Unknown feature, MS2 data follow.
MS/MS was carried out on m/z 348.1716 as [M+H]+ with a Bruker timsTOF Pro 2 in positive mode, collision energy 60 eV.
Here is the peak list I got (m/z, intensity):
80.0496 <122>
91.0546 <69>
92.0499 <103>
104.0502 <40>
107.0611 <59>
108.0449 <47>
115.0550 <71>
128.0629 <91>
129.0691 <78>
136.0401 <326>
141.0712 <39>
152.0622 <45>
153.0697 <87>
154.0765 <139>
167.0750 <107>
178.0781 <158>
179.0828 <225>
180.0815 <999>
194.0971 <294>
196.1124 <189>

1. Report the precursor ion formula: C21H22N3O2+
2. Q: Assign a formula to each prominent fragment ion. 194.0971 C14H12N+; 180.0815 C13H10N+; 136.0401 C7H6NO2+
3. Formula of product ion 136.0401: C7H6NO2+
4. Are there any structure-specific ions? 91.0546 = benzyl/tropylium
5. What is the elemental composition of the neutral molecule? C21H21N3O2
6. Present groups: amide; benzene ring; pyridine
7. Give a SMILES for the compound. Cc1ccc(CC(NC(=O)c2c[nH]c(C)cc2=O)c2cccnc2)cc1
